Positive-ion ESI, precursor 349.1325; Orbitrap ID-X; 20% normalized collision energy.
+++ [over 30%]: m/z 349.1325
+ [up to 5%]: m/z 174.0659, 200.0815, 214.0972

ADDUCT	[M+H]+
CANDIDATE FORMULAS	C15H22ClFN2O4 (0.0 ppm), C14H22FN2O5P (+0.5 ppm), C11H27Cl2N4O2P (+1.0 ppm), C16H20N4O3S (-1.1 ppm), C17H21N2O4P (+3.8 ppm); 41 CHNOPSFCl formulas within 5 ppm
FORMULA	C16H20N4O3S
FRAGMENTS	200.0815 C11H10N3O+
SMILES	CN(CC1CN(c2cc(=O)n3ccccc3n2)C1)S(=O)(=O)C1CC1
